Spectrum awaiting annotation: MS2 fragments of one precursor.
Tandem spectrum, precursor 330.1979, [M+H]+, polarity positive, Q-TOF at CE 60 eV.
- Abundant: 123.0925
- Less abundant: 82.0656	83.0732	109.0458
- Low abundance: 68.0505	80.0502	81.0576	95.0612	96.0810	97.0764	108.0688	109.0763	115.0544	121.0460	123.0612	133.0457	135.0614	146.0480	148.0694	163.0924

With [M+H]+ as the ion type, we get M = 330.1979 - 1.0073 = 329.1906.
Of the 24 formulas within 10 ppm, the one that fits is C19H24FN3O (+0.9 ppm, RDBE 9).
Sub-formulas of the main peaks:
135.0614 C9H8F+, loss of C10H17N3O
109.0763 C6H9N2+, loss of C13H16FNO
109.0458 C7H6F+, loss of C12H19N3O; fluorobenzyl
83.0732 C5H9N+, loss of C14H16FN2O
82.0656 C5H8N+, loss of C14H17FN2O
Fragment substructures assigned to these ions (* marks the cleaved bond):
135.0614 *CC(C*)c1ccc(F)cc1
109.0458 *C(*)c1ccc(F)cc1
83.0732 *C1CC(C)N(*)C1
82.0656 *C1CC(C)N(*)C1
This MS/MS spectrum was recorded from Cc1n[nH]c(C)c1C(C)C(=O)N1CC(c2ccc(F)cc2)CC1C, which has the formula C19H24FN3O.
